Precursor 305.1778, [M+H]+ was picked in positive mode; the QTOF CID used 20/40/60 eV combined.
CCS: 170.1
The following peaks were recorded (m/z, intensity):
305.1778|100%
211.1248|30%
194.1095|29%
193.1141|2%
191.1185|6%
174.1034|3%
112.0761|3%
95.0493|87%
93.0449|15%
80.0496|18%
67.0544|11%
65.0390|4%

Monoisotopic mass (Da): 304.1699. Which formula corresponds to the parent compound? C16H21FN4O. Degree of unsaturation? 8. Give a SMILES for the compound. O=C(NCC1CC(F)CN1Cc1cncnc1)C1=CCCC1.
